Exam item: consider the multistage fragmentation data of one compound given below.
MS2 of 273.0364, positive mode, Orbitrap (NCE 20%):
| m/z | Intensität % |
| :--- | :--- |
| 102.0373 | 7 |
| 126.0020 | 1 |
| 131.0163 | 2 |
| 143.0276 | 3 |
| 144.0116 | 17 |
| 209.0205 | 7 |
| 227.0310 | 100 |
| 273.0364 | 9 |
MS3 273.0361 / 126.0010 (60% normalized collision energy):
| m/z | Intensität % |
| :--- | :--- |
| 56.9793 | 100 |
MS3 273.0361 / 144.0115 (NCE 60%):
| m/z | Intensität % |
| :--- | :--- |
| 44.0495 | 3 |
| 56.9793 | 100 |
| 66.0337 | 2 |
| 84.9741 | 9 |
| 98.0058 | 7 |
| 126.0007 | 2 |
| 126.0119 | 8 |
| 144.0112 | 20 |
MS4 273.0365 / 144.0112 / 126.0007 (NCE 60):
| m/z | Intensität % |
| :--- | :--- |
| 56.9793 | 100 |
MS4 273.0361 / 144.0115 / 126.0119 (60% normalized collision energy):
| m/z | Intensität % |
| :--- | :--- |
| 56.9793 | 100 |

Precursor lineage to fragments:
C10H13N2O3S2+, minus C5H9NO2S gives C5H4NOS+
C10H13N2O3S2+, minus C5H7NOS gives C5H6NO2S+, minus H2O gives C5H4NOS+
Adduct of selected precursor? [M+H]+. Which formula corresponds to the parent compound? C10H12N2O3S2. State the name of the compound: 3-(2-Methylthiazole-4-carboxamido)tetrahydrothiophene-3-carboxylic acid. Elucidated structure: Cc1nc(C(=O)NC2(C(=O)O)CCSC2)cs1.
